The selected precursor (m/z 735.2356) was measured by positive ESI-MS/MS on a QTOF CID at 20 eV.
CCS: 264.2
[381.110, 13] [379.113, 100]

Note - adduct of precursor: [2M+Na]+. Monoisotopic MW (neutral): 356.1228. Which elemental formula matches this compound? C16H24N2O3S2. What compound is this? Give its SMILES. O=C(C1CCN(S(=O)(=O)c2cccs2)CC1)N1CCCCCC1. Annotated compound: 1-[1-(thiophene-2-sulfonyl)piperidine-4-carbonyl]azepane.
